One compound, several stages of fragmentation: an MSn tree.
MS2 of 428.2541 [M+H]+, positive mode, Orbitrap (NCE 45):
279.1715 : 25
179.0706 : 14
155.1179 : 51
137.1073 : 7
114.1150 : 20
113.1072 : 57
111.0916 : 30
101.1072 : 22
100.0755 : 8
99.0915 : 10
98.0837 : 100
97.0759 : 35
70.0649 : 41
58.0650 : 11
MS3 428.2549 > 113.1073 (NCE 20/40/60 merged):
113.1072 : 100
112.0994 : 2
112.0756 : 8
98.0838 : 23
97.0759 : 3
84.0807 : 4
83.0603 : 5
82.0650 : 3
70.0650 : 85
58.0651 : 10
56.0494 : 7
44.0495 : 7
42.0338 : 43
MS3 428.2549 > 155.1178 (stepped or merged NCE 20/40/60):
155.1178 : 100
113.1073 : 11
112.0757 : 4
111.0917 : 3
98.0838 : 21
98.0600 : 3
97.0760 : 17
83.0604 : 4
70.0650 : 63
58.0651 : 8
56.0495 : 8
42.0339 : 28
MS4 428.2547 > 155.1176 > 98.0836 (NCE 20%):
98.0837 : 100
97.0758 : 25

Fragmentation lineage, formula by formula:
C24H34N3O4+ -(C18H21NO4)-> C6H13N2+
C24H34N3O4+ -(C16H19NO3)-> C8H15N2O+ -(C3H5O)-> C5H10N2+
1. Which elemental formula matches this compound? C24H33N3O4
2. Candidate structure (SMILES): COc1ccccc1OCC(O)CN1CCN(CC(=O)Nc2c(C)cccc2C)CC1
3. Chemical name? ranolazine
